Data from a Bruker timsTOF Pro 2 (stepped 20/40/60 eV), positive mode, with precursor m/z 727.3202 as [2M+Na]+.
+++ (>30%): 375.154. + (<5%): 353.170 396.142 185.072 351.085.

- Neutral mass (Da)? 352.1648
- So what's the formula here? C18H20N6O2
- What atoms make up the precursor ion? C36H40N12NaO4+
- Calc. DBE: 12
- Proposed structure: COC1CN(C(=O)c2ccccc2Cn2cccn2)CC1c1c[nH]nn1
- Which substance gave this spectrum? 4-[(3S,4S)-4-methoxy-1-{2-[(1H-pyrazol-1-yl)methyl]benzoyl}pyrrolidin-3-yl]-1H-1,2,3-triazole
